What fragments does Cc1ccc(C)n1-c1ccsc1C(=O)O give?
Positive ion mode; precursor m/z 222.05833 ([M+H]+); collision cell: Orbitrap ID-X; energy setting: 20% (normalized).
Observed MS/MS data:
- strong (>30%): 204.04811,222.05875
- medium (5-30%): 176.05325,189.02463
